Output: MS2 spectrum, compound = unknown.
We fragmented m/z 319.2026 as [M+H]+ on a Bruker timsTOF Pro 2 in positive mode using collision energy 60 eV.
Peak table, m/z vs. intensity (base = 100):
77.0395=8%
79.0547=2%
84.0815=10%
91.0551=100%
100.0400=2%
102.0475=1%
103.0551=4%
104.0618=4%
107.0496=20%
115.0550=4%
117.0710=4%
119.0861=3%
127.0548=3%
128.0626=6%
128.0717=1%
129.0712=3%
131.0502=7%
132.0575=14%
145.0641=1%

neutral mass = 318.1943
precursor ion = C18H27N2O3+
fragments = 132.0575 C9H8O+; 107.0496 C7H7O+; 91.0551 C7H7+
diagnostic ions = 91.0551 = benzyl/tropylium; 84.0815 = tetrahydropyridinium (piperidine type); 77.0395 = phenyl
formula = C18H26N2O3
rdbe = 7
groups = urea; benzene ring; piperidine
name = 4-ethoxy-N-{[2-(prop-2-en-1-yloxy)phenyl]methyl}piperidine-1-carboxamide
smiles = C=CCOc1ccccc1CNC(=O)N1CCC(OCC)CC1
